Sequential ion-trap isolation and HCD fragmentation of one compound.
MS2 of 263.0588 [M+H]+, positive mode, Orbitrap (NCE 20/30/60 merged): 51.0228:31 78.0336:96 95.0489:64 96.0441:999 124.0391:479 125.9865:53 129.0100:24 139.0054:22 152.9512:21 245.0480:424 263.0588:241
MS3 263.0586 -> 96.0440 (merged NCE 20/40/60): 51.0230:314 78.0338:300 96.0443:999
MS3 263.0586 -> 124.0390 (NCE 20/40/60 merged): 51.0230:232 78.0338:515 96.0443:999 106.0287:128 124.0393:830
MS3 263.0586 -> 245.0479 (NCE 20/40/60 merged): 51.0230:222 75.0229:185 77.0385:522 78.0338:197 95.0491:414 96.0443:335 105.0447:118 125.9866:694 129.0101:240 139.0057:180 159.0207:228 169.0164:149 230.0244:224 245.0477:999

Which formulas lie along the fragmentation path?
C13H12ClN2O2+ -(H2O)-> C13H10ClN2O+
{"formula": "C13H11ClN2O2", "class": "Anilides", "smiles": "COc1cc(NC(=O)c2ccccn2)ccc1Cl"}
